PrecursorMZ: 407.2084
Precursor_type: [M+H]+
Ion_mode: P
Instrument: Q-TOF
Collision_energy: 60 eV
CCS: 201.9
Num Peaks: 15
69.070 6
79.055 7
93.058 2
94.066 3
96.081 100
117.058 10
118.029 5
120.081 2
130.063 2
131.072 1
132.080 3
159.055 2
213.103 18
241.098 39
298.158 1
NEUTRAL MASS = 406.2005
PRECURSOR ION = C23H27N4O3+
FRAGMENTS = 241.098 C14H13N2O2+; 213.103 C13H13N2O+; 117.058 C8H7N+; 94.066 C6H8N+; 69.070 C5H9+
FORMULA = C23H26N4O3
RDBE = 13
GROUPS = amide, alcohol, benzene ring, pyridine, pyrimidine
SMILES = O=C(NCC(CO)Cc1cccnc1)c1ccc2c(=O)n3c(nc2c1)CCCCC3
